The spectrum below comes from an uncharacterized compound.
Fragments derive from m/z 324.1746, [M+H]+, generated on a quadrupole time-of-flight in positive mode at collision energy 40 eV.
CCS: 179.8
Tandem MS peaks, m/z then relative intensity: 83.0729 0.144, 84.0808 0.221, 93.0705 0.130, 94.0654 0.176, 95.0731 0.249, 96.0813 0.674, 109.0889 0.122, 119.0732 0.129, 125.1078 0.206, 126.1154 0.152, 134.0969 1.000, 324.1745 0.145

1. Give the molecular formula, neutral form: C16H25N3O2S
2. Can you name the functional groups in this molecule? secondary amine; aniline nitrogen; sulfonamide; benzene ring; piperidine; pyrrolidine
3. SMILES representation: Cc1ccc(S(=O)(=O)N2CCCC3CNCC32)cc1N(C)C
4. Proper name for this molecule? 5-[(4aS,7aS)-octahydro-1H-pyrrolo[3,4-b]pyridine-1-sulfonyl]-N,N,2-trimethylaniline
